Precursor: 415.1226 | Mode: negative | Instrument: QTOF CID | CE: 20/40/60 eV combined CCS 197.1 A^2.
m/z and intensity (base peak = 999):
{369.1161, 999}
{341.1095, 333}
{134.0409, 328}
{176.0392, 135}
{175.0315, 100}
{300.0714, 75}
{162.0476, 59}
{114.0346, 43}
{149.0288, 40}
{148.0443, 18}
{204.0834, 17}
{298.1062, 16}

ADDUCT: [M+HCOO]-
FORMULA: C19H16F2N4O2
SMILES: O=C(NC1CCCOc2cc(F)ccc21)c1cn(-c2ccc(F)cc2)nn1
